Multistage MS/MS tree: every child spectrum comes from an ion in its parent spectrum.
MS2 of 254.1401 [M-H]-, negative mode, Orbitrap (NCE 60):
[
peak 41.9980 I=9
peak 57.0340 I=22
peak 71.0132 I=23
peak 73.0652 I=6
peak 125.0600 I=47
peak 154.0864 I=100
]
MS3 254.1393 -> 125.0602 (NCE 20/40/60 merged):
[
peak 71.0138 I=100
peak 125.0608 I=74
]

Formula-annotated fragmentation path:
C13H20NO4- -(C6H11NO2)-> C7H9O2-
{"formula": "C13H21NO4", "smiles": "CC(C)(C)OC(=O)N1CC(C2CC(C(=O)O)C2)C1"}
